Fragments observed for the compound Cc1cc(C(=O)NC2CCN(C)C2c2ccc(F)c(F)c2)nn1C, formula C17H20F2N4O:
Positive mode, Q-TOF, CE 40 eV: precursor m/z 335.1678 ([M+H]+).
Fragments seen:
30-100%: 123.056 [C6H7N2O+] 196.094 [C11H12F2N+] | 5-30%: 153.052 [C9H7F2+] 194.078 [C11H10F2N+] | 0-5%: 127.035 [C7H5F2+] 165.052 [C10H7F2+] 167.065 181.069 [C10H9F2N+]
